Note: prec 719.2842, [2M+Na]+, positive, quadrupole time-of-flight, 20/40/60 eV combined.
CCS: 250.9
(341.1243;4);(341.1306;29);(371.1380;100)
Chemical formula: C18H21FN2O4
Fragment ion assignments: 371.1380 C18H21FN2NaO4+
